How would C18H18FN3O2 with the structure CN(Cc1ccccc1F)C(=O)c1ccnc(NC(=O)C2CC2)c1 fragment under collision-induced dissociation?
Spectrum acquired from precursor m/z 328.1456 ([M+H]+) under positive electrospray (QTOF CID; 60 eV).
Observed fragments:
Low (<5%): 123.0560 138.0720 185.0648
Mid (5-30%): 95.0605 93.0448 83.0294 150.0669 260.1205 122.0720 78.0339
High (>30%): 109.0453 94.0528
CCS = 180.9
